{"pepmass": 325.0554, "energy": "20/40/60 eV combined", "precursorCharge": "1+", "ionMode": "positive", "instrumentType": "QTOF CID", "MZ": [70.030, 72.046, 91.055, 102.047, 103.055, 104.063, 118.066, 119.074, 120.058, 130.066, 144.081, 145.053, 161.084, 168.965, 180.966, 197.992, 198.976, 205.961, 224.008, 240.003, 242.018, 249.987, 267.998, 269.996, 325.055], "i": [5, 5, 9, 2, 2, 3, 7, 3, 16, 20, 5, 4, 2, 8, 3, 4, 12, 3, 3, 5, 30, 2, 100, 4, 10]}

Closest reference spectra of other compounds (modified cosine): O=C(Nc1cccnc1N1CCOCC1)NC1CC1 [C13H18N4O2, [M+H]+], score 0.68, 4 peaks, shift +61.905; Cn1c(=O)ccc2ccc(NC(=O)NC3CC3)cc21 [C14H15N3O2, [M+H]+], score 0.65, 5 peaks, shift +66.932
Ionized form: [M+H]+
Predicted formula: C14H17BrN2O2
What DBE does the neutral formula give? 7
Output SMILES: O=C(NC1CC1)N1CCOC(c2ccccc2Br)C1
